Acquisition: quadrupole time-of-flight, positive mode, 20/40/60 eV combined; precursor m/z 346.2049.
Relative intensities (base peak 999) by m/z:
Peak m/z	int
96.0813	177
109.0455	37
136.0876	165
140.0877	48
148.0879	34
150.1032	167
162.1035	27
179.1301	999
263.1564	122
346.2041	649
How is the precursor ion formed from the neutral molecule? [M+H]+. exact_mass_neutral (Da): 345.1965. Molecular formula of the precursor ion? C18H25FN5O+. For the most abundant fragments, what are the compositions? 263.1564 C15H20FN2O+; 140.0877 C8H11FN+; 96.0813 C6H10N+. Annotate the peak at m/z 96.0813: C6H10N+. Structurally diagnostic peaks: 109.0455 = fluorobenzyl. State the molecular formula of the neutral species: C18H24FN5O. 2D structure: Cc1nc(C2CCCCN2CC(=O)N(C)Cc2ccccc2F)n[nH]1.
